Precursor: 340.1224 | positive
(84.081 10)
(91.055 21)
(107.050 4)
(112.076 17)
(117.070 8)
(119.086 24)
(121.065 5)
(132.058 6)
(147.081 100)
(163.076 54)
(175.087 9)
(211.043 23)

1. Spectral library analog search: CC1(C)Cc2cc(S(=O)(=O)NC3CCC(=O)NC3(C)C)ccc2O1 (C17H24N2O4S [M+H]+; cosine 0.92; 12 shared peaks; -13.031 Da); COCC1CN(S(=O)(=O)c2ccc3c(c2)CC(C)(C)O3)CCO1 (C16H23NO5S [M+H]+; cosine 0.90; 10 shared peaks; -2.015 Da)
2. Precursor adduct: [M+H]+
3. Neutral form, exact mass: 339.1140
4. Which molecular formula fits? C16H21NO5S
5. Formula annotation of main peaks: 211.043 C10H11O3S+; 147.081 C10H11O+; 132.058 C9H8O+; 119.086 C9H11+; 117.070 C9H9+; 112.076 C6H10NO+; 91.055 C7H7+; 84.081 C5H10N+
6. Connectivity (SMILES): CN(C1CC(C(=O)O)C1)S(=O)(=O)c1ccc2c(c1)CC(C)(C)O2
7. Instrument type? Bruker timsTOF Pro 2
8. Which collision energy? 40 eV
9. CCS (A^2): 178.4
